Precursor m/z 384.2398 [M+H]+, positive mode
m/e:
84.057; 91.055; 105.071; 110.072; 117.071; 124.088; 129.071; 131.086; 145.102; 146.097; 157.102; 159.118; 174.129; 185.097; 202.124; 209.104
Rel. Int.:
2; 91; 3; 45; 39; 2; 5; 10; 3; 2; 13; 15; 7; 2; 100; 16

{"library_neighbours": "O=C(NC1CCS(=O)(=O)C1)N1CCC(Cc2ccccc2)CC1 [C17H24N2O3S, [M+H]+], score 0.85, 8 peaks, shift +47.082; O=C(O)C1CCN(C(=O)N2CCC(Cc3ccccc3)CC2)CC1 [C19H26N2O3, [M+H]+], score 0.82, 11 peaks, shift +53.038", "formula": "C21H29N5O2", "precursor_ion": "C21H30N5O2+", "rdbe": "10", "groups": "methoxy; urea; benzene ring; piperidine; pyrrolidine", "smiles": "COC1CC(c2nncn2C)N(C(=O)N2CCC(Cc3ccccc3)CC2)C1", "instrument": "Bruker timsTOF Pro 2", "collision_energy": "40 eV", "ccs": "198.4"}
